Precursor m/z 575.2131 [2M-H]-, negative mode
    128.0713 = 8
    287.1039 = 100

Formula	C15H16N2O4
Fragments	287.1039 C15H15N2O4-, 128.0713 C6H10NO2-
Smiles	CC1(C(=O)O)CCN(C(=O)Cc2noc3ccccc23)C1
Instrument	Bruker timsTOF Pro 2
Collision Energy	20 eV
Ccs	228.4
